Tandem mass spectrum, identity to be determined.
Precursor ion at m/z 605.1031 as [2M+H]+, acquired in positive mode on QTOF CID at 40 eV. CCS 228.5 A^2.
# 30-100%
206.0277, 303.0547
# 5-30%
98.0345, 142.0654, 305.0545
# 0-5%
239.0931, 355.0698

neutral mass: 302.0474
precursor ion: C26H21N8O6S2+
formula: C13H10N4O3S
rdbe: 11
groups: aniline nitrogen; sulfonamide; benzene ring
smiles: O=c1nc(CN2c3cccc4cccc(c34)S2(=O)=O)[nH][nH]1
